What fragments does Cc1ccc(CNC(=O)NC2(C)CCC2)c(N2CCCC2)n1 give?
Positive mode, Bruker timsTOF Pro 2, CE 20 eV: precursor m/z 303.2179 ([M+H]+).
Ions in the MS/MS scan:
strong (>30%): 163.124 [C10H15N2+] 175.124 [C11H15N2+] 303.218 [C17H27N4O+]
medium (5-30%): 218.129 [C12H16N3O+]
